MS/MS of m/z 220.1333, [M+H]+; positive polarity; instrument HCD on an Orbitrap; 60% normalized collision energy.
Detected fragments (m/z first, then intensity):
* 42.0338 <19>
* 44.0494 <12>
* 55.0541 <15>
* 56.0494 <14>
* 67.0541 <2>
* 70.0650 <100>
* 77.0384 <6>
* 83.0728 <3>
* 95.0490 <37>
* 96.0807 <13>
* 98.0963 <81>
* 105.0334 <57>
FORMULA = C13H17NO2
SMILES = CN1CCCC1COC(=O)c1ccccc1
NAME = (S)-UFR2709
